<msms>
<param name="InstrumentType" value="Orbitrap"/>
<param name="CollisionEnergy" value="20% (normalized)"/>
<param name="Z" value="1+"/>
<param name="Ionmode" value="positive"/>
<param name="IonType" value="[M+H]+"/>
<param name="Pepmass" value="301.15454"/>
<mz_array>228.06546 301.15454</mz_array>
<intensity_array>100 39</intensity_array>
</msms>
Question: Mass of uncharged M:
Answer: 300.1474
Question: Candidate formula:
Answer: C17H20N2O3
Question: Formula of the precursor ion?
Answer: C17H21N2O3+
Question: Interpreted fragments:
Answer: 228.06546 C13H10NO3+
Question: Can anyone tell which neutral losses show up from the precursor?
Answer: C4H11N (diethylamine) to 228.06546
Question: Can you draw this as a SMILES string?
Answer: CCN(CC)C(=O)c1cccnc1Oc1ccccc1OC
